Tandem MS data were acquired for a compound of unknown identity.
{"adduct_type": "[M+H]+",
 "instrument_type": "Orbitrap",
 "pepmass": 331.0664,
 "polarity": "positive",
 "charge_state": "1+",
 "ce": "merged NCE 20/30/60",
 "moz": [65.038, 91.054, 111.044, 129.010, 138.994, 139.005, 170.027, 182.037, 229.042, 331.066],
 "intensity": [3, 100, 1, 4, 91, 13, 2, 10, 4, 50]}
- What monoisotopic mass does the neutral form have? 330.0594
- Annotated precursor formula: C17H16ClN2OS+
- Loss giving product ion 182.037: C8H7NS
- Marker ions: 91.054 = benzyl/tropylium
- From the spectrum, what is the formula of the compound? C17H15ClN2OS
- how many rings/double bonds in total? 11
- Which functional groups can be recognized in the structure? amide, thioether, benzene ring, aryl chloride
- SMILES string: O=C(c1ccccc1Cl)N1CCN=C1SCc1ccccc1
